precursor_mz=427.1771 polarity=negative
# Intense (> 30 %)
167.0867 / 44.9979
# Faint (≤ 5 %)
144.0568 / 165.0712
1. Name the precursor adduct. [M+HCOO]-
2. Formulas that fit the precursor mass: C24H22N4O (-1.2 ppm), C16H24ClFN8 (-2.0 ppm), C14H28FN4O5P (+2.0 ppm), C21H23FN4O2 (-4.2 ppm), C17H27N4O4P (+5.0 ppm); 38 CHNOPSFCl formulas within 5 ppm
3. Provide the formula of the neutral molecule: C24H22N4O
4. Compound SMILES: O=C(NCCn1cc(-c2cccnc2)cn1)C(c1ccccc1)c1ccccc1
5. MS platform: Orbitrap ID-X
6. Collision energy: NCE 60
